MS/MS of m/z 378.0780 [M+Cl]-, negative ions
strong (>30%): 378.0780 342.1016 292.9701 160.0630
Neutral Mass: 343.1088
Candidate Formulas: C18H18ClN3O2 (-0.5 ppm), C12H19F2NO8 (+2.1 ppm), C11H15ClFN9O (+4.0 ppm), C19H13N5O2 (+4.9 ppm), C16H17N5O2S (-4.9 ppm); 31 CHNOPSFCl formulas within 5 ppm
Formula: C18H18ClN3O2
Precursor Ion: C18H18Cl2N3O2-
Fragments: 342.1016 C18H17ClN3O2-
Smiles: CN1C(=O)CCc2cc(NC(=O)NCc3ccc(Cl)cc3)ccc21
Instrument: Orbitrap ID-X
Collision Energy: stepped or merged NCE 15/20/60
